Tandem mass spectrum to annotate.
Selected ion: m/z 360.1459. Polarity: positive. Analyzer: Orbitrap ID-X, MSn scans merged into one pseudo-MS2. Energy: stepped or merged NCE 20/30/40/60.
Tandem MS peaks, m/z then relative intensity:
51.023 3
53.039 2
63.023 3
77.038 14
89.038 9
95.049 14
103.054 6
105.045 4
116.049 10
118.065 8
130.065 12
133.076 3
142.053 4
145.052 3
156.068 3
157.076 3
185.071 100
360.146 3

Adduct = [M+H]+
Formula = C20H17N5O2
Smiles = Cc1c(C(=O)NCc2nccnc2-c2ccco2)cnn1-c1ccccc1
